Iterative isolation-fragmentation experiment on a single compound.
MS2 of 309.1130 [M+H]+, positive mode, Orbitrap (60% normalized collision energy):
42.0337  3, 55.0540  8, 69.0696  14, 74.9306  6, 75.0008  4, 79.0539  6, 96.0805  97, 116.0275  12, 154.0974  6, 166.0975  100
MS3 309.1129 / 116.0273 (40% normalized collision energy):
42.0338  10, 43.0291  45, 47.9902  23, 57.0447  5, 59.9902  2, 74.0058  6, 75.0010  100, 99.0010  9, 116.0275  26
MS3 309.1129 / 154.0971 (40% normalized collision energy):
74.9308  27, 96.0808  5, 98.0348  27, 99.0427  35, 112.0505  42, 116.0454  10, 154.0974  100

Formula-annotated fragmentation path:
C12H17N6O2S+, minus C9H11N3O2 gives C3H6N3S+
C12H17N6O2S+, minus C5H5N3OS gives C7H12N3O+
{"formula": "C12H16N6O2S", "smiles": "c1(=O)n(CC(=O)Nc2nnc(C)s2)nc2n1CCCCC2"}
